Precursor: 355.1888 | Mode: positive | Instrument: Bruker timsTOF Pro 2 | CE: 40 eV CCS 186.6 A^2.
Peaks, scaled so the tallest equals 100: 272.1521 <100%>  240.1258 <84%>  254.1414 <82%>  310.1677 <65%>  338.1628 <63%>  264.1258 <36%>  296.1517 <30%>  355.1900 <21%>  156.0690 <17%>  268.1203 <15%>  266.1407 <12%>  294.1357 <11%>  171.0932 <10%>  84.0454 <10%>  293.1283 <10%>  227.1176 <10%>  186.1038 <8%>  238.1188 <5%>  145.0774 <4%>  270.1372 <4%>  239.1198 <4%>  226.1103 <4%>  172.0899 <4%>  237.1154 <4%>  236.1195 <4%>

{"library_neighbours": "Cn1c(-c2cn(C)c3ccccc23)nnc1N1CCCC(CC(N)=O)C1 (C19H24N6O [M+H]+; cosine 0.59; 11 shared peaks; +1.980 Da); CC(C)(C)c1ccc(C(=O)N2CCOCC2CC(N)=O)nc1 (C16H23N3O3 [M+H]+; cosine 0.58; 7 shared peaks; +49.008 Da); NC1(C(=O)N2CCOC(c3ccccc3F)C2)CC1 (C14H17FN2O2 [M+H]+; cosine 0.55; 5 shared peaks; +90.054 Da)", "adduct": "[M+H]+", "formula": "C18H22N6O2", "fragments": "272.1521 C14H18N5O+, 254.1414 C14H16N5+, 240.1258 C13H14N5+", "smiles": "c1cccc2c(-c3nnc(N4CCOC(CC(N)=O)C4)n3C)cn(C)c12"}
